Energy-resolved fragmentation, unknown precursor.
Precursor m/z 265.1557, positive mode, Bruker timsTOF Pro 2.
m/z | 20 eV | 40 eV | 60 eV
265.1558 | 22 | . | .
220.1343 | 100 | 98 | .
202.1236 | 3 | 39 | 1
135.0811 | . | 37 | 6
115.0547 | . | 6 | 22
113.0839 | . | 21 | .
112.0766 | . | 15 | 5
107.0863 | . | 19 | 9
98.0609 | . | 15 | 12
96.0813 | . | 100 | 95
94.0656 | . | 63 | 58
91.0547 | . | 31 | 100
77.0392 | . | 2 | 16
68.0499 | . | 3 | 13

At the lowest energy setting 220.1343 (C13H18NO2+) is the base peak; at the highest, 91.0547 (C7H7+) is.
1. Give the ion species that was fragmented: [M+H]+
2. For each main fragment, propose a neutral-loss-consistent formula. 220.1343 C13H18NO2+, 202.1236 C13H16NO+, 135.0811 C9H11O+, 115.0547 C9H7+, 113.0839 C6H11NO+, 112.0766 C6H10NO+, 107.0863 C8H11+, 98.0609 C5H8NO+
3. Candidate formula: C14H20N2O3
4. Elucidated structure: Cc1ccc(OCCN2CC(O)CC2C(N)=O)cc1
5. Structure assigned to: 4-hydroxy-1-[2-(4-methylphenoxy)ethyl]pyrrolidine-2-carboxamide
